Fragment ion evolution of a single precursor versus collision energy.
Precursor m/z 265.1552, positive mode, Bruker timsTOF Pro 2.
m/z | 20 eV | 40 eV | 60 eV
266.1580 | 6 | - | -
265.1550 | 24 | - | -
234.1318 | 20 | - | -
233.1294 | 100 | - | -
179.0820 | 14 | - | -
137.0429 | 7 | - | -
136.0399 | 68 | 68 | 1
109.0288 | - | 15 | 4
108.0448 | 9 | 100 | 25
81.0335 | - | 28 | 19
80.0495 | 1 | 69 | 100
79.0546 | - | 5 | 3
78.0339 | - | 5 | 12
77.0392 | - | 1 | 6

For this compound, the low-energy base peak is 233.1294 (C13H17N2O2+) and the high-energy base peak is 80.0495 (C5H6N+).
Q: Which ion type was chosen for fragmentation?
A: [M+H]+
Q: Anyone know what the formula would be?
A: C14H20N2O3
Q: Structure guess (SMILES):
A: O=C(c1ocnc1C1CC1)N1CCCC(OC)CC1
